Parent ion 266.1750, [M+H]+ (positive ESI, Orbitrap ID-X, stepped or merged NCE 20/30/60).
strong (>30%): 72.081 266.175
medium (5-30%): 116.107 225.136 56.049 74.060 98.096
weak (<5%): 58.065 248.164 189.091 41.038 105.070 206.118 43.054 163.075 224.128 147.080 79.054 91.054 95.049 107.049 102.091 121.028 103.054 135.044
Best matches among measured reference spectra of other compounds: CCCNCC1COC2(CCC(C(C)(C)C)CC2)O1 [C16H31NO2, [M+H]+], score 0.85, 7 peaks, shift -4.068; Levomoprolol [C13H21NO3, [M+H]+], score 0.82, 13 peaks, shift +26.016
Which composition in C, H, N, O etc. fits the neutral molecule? C15H23NO3
Any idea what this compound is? oxprenolol
Annotated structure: C=CCOc1ccccc1OCC(O)CNC(C)C
